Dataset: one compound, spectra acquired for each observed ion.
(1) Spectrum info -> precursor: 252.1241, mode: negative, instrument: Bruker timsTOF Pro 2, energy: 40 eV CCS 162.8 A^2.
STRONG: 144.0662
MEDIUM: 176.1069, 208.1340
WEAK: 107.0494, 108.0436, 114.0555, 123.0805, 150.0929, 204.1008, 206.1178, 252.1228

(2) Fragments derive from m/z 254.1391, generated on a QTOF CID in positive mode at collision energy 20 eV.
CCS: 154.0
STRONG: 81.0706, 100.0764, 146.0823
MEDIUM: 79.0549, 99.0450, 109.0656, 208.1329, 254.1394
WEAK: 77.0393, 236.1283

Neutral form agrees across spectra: 253.1314 from 252.1241 as [M-H]-; 253.1318 from 254.1391 as [M+H]+.
Question: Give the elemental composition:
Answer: C13H19NO4
Question: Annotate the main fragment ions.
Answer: from the [M-H]- precursor, 208.1340 C12H18NO2-, 204.1008 C12H14NO2-, 176.1069 C11H14NO-, 150.0929 C9H12NO-, 144.0662 C6H10NO3-
Question: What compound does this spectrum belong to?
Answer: 4-(cyclohex-3-ene-1-amido)oxane-4-carboxylic acid
Question: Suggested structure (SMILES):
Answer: C1COCCC1(NC(=O)C1CC=CCC1)C(=O)O
